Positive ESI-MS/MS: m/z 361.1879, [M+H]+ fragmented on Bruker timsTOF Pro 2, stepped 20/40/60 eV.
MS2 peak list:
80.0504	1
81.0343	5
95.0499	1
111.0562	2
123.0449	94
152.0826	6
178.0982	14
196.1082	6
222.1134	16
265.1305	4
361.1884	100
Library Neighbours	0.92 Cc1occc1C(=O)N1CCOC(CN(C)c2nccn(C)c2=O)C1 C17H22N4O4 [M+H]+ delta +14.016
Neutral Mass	360.1798
Formula	C18H24N4O4
Smiles	O1CCN(C(=O)c2cc(C)oc2C)CC1CN(C)c1nccn(C)c1=O
